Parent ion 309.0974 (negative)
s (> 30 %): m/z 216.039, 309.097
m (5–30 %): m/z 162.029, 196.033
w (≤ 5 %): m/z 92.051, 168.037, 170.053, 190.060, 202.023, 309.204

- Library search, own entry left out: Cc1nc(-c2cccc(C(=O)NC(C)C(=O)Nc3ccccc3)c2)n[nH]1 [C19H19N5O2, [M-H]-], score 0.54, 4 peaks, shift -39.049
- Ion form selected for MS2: [M-H]-
- Formulas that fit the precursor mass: C9H19N4O6P (+1.5 ppm), C14H13F3N4O (+1.7 ppm), C12H18F3N2O2P (-3.6 ppm), C8H15F5N4O3 (-5.7 ppm), C13H23FO3S2 (-8.3 ppm); 49 CHNOPSFCl formulas within 10 ppm
- Elemental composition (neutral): C14H13F3N4O
- RDBE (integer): 9
- What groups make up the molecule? amide; benzene ring; pyrimidine; trifluoromethyl
- Exam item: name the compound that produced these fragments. N-phenyl-2-{[4-(trifluoromethyl)pyrimidin-2-yl]amino}propanamide
- Best-matching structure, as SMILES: c1cnc(NC(C)C(=O)Nc2ccccc2)nc1C(F)(F)F
- Which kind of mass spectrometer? Bruker timsTOF Pro 2
- Energy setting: 20 eV
- CCS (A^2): 170.4
